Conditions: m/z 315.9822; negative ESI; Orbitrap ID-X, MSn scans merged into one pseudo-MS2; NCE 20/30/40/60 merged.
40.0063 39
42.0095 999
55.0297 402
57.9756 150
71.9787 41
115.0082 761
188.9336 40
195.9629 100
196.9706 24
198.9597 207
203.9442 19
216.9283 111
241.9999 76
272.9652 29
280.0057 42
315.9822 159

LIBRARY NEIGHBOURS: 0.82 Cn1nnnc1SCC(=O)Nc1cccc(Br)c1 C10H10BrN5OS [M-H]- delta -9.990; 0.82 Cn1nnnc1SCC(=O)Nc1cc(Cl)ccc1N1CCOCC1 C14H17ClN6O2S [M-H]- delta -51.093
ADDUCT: [M-H]-
NEUTRAL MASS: 316.9905
FORMULA: C10H9Cl2N5OS
PRECURSOR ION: C10H8Cl2N5OS-
GROUPS: amide, thioether, benzene ring, aryl chloride
SMILES: N(C(=O)CSc1nnnn1C)c1ccc(Cl)cc1Cl
NAME: N-(2,4-dichlorophenyl)-2-[(1-methyl-1H-tetrazol-5-yl)sulfanyl]acetamide
